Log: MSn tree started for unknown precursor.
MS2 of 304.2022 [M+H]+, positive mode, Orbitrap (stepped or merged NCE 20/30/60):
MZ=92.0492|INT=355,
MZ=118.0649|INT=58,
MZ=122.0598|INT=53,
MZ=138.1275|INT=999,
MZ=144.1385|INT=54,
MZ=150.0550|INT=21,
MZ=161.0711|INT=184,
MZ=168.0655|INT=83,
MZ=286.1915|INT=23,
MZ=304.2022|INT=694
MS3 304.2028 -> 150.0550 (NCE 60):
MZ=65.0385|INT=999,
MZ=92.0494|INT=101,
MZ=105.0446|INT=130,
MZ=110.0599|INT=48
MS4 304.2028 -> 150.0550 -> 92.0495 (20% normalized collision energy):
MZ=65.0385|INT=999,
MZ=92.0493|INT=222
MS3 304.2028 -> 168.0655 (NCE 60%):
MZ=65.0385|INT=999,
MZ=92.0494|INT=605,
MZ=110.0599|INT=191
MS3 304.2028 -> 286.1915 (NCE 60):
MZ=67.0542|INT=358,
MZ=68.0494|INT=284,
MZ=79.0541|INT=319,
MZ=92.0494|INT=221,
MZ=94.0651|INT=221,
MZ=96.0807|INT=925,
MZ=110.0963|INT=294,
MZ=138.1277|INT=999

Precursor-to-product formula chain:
C17H26N3O2+ -(C9H18N2)-> C8H8NO2+ -(C2H2O2)-> C6H6N+
C17H26N3O2+ -(H2O)-> C17H24N3O+
1. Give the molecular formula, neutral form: C17H25N3O2
2. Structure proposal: C1CC1N1CCC(CNC(=O)c2ncc(C)cc2OC)CC1
3. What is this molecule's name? N-[(1-cyclopropylpiperidin-4-yl)methyl]-3-methoxy-5-methylpyridine-2-carboxamide
